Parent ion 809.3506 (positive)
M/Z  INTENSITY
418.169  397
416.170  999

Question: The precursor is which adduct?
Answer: [2M+Na]+
Question: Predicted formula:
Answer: C20H28ClN3O3
Question: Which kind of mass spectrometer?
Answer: Bruker timsTOF Pro 2
Question: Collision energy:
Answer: stepped 20/40/60 eV
Question: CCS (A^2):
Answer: 277.4
